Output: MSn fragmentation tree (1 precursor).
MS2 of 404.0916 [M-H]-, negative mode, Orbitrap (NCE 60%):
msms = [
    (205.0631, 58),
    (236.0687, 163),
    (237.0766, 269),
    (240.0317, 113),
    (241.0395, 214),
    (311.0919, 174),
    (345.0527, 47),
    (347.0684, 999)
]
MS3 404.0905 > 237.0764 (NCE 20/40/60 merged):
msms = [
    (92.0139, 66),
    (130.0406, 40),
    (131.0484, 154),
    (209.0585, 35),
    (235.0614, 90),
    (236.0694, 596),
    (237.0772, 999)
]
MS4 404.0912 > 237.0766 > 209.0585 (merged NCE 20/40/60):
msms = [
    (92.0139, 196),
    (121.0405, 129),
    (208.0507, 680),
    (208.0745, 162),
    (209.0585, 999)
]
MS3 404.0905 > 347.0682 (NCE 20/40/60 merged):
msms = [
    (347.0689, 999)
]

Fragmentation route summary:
C21H15ClN5O2- -(C8H6ClNO)-> C13H9N4O- -(CH2N)-> C12H7N3O-
C21H15ClN5O2- -(C2H3NO)-> C19H12ClN4O-
Molecular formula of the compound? C21H16ClN5O2. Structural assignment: CNC(=O)c1cc(C(=O)c2ccc3nc(Nc4ccc(Cl)cc4)[nH]c3c2)ccn1. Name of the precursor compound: 4-{2-[(4-CHLOROPHENYL)AMINO]-1H-1,3-BENZODIAZOLE-5-CARBONYL}-N-METHYLPYRIDINE-2-CARBOXAMIDE.
